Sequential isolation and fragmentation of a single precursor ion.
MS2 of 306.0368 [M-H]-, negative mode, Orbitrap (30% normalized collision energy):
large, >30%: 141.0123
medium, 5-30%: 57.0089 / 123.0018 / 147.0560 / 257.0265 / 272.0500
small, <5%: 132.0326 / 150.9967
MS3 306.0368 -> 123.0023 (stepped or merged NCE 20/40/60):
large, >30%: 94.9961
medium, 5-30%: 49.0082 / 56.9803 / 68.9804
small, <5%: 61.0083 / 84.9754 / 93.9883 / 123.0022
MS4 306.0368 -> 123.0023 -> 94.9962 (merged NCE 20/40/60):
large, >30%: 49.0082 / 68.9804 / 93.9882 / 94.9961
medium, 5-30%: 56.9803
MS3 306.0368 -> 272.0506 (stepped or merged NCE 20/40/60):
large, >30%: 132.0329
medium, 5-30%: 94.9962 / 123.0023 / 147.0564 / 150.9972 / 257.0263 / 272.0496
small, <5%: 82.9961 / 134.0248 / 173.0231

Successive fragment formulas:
C13H12N3O2S2- -(C8H9NO2S)-> C5H3N2S- -(N2)-> C5H3S-
C13H12N3O2S2- -(H2S)-> C13H10N3O2S-
Give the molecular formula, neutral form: C13H13N3O2S2. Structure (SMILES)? COc1ccc(NC(=S)NNC(=O)c2cccs2)cc1.
